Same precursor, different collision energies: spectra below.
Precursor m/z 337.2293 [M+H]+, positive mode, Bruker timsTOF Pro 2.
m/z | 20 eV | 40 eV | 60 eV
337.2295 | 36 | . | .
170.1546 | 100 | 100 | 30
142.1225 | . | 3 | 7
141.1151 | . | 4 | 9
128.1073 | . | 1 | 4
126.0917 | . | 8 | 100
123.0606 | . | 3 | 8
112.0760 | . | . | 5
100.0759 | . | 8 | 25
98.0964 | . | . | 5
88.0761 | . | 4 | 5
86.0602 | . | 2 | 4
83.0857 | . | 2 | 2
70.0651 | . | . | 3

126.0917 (C7H12NO+) becomes the base peak at high energy, while 170.1546 (C10H20NO+) holds that role at low energy.
Assign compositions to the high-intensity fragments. 170.1546 C10H20NO+, 126.0917 C7H12NO+, 100.0759 C5H10NO+. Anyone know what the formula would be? C19H29FN2O2. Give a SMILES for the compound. Cc1cc(CNC(=O)C(C(CC)CC)N2CCOCC2)ccc1F. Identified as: 3-ethyl-N-[(4-fluoro-3-methylphenyl)methyl]-2-(morpholin-4-yl)pentanamide.
